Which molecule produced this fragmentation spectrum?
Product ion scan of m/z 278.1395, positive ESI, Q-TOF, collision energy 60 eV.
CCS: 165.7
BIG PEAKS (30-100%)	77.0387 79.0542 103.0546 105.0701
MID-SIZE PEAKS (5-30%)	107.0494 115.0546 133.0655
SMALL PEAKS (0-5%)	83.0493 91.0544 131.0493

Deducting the [M+H]+ adduct from the precursor gives 278.1395 - 1.0073 = 277.1322 Da.
How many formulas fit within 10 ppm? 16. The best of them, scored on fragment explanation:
C15H19NO4 +2.9 ppm, 100%
C13H16FN5O -6.0 ppm, 100%
C15H20ClN3 -8.5 ppm, 98%
Candidate C15H19NO4 preferred (+2.9 ppm, RDBE 7); candidates such as C13H16FN5O achieve the same coverage only with more heteroatom kinds.
Observed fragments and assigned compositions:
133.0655 C9H9O+, loss of C6H11NO3
105.0701 C8H9+, loss of C7H11NO4
103.0546 C8H7+, loss of C7H13NO4
79.0542 C6H7+, loss of C9H13NO4
77.0387 C6H5+, loss of C9H15NO4; phenyl
Substructures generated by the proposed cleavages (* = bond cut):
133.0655 *C1COc2ccccc2C1
79.0542 *c1ccccc1*
77.0387 *c1ccccc1*
Our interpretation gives 5-[(3,4-dihydro-2H-1-benzopyran-3-yl)carbamoyl]pentanoic acid (C15H19NO4): O=C(O)CCCCC(=O)NC1COc2ccccc2C1
